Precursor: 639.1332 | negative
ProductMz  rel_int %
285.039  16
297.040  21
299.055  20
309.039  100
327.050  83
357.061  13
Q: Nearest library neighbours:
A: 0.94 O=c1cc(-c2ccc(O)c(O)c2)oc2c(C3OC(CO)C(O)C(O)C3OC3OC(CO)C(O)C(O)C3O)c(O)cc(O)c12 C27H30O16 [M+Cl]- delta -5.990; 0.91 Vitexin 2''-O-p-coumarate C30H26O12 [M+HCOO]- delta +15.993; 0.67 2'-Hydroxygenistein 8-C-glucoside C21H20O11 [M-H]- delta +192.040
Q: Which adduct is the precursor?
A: [M+HCOO]-
Q: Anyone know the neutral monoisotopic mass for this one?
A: 594.1373
Q: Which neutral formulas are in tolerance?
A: C19H35F4O10PS2 (+0.8 ppm), C19H34Cl2FN6O6PS (-1.6 ppm), C30H26O13 (-3.9 ppm); 477 CHNOPSFCl formulas within 5 ppm
Q: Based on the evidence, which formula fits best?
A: C30H26O13
Q: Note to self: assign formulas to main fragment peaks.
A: 327.050 C17H11O7-, 309.039 C17H9O6-, 297.040 C16H9O6-
Q: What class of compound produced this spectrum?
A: Phenylpropanoids and polyketides / Flavonoids
Q: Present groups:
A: ester, phenol, alcohol, benzene ring
Q: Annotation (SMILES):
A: O=C(C=Cc1ccc(O)cc1)OC1C(c2c(O)cc(O)c3c(=O)cc(-c4ccc(O)c(O)c4)oc23)OC(CO)C(O)C1O
Q: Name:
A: Orientin-2''-O-p-trans-coumarate
Q: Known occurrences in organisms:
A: Trigonella foenum-graecum
Q: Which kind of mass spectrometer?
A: Orbitrap ID-X
Q: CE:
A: NCE 60%
